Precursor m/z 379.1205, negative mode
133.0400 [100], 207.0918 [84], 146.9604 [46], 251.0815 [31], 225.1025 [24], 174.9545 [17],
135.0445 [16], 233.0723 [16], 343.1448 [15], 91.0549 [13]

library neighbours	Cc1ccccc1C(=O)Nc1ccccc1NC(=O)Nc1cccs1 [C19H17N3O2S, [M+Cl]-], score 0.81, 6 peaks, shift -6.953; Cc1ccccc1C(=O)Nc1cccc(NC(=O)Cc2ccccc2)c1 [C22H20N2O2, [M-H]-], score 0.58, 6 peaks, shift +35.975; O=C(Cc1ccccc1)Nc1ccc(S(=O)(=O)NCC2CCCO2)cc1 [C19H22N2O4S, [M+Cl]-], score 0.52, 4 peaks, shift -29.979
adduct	[M+Cl]-
neutral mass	344.1525
formula	C22H20N2O2
groups	amide, benzene ring
smiles	Cc1ccccc1C(=O)Nc1ccccc1NC(=O)c1ccccc1C
instrument	Orbitrap ID-X
collision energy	NCE 60%
